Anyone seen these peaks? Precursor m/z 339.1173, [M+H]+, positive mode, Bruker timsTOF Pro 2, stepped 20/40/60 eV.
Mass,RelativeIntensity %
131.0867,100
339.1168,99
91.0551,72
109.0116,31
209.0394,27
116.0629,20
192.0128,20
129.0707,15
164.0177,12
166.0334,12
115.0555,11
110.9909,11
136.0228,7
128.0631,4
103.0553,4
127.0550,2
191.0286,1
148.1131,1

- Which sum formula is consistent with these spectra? C19H18N2O2S
- Annotation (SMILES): O=C(Cc1coc(-c2cccs2)n1)NC1CC(c2ccccc2)C1
